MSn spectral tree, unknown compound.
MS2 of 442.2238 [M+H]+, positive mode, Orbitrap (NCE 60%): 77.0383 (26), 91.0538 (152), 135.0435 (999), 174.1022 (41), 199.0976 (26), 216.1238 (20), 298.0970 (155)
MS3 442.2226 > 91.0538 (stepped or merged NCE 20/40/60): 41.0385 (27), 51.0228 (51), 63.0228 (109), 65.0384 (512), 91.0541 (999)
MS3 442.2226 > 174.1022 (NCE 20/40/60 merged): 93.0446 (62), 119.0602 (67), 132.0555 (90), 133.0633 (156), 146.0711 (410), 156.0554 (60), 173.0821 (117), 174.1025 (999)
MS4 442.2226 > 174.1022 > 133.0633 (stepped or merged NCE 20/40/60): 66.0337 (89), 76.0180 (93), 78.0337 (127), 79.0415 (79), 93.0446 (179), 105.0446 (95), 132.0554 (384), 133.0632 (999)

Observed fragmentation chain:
C26H28N5O2+ -(C19H21N5O2)-> C7H7+
C26H28N5O2+ -(C16H16N2O2)-> C10H12N3+ -(C3H5)-> C7H7N3+
Molecular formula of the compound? C26H27N5O2. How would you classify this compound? Organoheterocyclic compounds > Piperidines. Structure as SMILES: COc1ccccc1C(=O)N1CCCC2(C1)Nc1cccnc1N=C2NCc1ccccc1.
